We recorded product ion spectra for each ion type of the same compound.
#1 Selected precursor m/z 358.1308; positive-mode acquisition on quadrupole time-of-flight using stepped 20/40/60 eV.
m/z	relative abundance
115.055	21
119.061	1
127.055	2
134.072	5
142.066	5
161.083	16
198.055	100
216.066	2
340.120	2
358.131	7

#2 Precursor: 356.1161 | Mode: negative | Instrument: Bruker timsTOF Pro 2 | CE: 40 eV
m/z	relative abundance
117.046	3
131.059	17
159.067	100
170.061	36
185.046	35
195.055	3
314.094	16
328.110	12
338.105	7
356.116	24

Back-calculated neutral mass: 357.1235 from 358.1308 as [M+H]+, 357.1234 from 356.1161 as [M-H]-.
{"formula": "C20H15N5O2", "fragments": "from the [M-H]- precursor, 338.105 C20H12N5O-; 185.046 C9H5N4O-; 170.061 C11H8NO-; 159.067 C8H7N4-", "smiles": "c1cc(C(=O)Nc2ccc(-c3nnc[nH]3)cc2)c(=O)[nH]c1-c1ccccc1", "name": "2-oxo-6-phenyl-N-[4-(4H-1,2,4-triazol-3-yl)phenyl]-1,2-dihydropyridine-3-carboxamide"}
